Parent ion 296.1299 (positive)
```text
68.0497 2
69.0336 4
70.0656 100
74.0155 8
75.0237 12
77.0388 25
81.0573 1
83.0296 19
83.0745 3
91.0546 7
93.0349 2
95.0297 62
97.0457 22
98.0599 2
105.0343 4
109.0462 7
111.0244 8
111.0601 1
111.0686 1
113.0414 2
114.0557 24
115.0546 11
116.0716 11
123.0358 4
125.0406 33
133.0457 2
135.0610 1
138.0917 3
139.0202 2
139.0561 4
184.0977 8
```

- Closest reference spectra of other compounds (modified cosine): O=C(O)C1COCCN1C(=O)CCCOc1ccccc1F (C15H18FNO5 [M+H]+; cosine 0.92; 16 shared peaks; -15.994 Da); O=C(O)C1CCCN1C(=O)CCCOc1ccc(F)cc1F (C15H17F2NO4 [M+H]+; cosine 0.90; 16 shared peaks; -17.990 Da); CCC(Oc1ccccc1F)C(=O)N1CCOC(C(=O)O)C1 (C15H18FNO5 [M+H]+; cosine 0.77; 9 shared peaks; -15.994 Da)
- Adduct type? [M+H]+
- Candidate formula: C15H18FNO4
- formula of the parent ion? C15H19FNO4+
- Product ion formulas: 125.0406 C7H6FO+, 95.0297 C6H4F+, 70.0656 C4H8N+
- SMILES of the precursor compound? C(=O)(O)C1CCCN1C(=O)CCCOc1ccccc1F
- Which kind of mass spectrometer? Bruker timsTOF Pro 2
- Energy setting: 60 eV
- CCS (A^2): 165.5
